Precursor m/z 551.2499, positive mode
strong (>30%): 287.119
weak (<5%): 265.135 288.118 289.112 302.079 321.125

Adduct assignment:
[2M+Na]+
Formula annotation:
C14H20N2OS
MS2 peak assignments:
287.119 C14H20N2NaOS+
Instrument:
Bruker timsTOF Pro 2
CE:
20 eV
CCS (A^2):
233.8
